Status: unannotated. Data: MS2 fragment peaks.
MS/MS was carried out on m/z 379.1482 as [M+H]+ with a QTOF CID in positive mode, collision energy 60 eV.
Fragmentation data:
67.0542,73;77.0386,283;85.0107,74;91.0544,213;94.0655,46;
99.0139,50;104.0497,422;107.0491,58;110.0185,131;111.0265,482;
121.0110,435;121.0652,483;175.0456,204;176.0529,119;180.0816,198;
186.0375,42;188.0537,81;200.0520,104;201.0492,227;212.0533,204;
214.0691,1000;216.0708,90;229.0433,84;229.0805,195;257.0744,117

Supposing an [M+H]+ ion, M works out to 379.1482 - 1.0073 = 378.1409 Da.
Tolerance 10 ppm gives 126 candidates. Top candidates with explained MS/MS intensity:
C15H22N8S2 +0.1 ppm, 91%
C19H23FN2O3S -1.1 ppm, 100%
C16H21F3N2O5 +1.8 ppm, 88%
C22H22N2O2S +1.9 ppm, 100%
C12H23FN8OS2 -2.9 ppm, 90%
Equal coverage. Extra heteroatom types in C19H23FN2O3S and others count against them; C22H22N2O2S stands (+1.9 ppm, RDBE 13).
So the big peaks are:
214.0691 C13H12NS+, loss of C9H11NO2
121.0652 C8H9O+, loss of C14H14N2OS
121.0110 C7H5S+, loss of C15H18N2O2
104.0497 C7H6N+, loss of C15H17NO2S
77.0386 C6H5+, loss of C16H18N2O2S; phenyl
Fragment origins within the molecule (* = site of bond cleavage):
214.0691 *C1CCCc2nc(-c3ccccc3)sc21
121.0652 *Cc1cccc(OC)c1
77.0386 *c1ccccc1
Structure: COc1cccc(CC(=O)NC2CCCc3nc(-c4ccccc4)sc32)c1 (C22H22N2O2S).
